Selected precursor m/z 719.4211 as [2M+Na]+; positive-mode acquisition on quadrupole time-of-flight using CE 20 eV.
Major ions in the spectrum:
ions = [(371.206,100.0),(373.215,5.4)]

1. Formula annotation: C18H28N4O3
2. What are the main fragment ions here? 371.206 C18H28N4NaO3+
